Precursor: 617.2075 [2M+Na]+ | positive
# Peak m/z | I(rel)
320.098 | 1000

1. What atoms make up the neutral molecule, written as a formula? C14H14F3N3O
2. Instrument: Bruker timsTOF Pro 2
3. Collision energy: stepped 20/40/60 eV
4. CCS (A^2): 237.8
